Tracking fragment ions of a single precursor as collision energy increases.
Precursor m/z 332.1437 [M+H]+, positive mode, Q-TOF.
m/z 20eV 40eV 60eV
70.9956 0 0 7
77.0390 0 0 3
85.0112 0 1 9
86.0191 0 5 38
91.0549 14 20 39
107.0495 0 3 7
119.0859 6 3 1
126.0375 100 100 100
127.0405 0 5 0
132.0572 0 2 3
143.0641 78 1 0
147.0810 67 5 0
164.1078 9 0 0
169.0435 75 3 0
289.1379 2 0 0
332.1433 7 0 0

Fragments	169.0435 C7H9N2OS+; 147.0810 C10H11O+; 143.0641 C6H11N2S+; 126.0375 C6H8NS+; 91.0549 C7H7+
Formula	C17H21N3O2S
Smiles	C=CCOc1ccccc1CNC(=O)NCc1nc(C)c(C)s1
Name	3-[(4,5-dimethyl-1,3-thiazol-2-yl)methyl]-1-{[2-(prop-2-en-1-yloxy)phenyl]methyl}urea
